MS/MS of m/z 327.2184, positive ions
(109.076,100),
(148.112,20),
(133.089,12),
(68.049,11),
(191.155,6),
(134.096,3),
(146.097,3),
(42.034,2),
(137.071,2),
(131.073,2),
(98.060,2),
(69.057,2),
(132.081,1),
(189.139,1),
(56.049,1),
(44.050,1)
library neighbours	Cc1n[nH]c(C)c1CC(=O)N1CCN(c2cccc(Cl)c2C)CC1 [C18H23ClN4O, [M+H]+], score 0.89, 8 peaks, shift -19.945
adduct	[M+H]+
neutral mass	326.2107
candidate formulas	C11H28ClFN8 (+0.5 ppm), C19H26N4O (+1.4 ppm), C11H30N6O3S (+3.4 ppm), C18H31ClN2O (-4.2 ppm); 10 CHNOPSFCl formulas within 5 ppm
formula	C19H26N4O
precursor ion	C19H27N4O+
smiles	Cc1cccc(N2CCN(C(=O)Cc3c(C)n[nH]c3C)CC2)c1C
name	2-(3,5-dimethyl-1H-pyrazol-4-yl)-1-[4-(2,3-dimethylphenyl)piperazin-1-yl]ethan-1-one
instrument	Orbitrap ID-X
collision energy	NCE 60
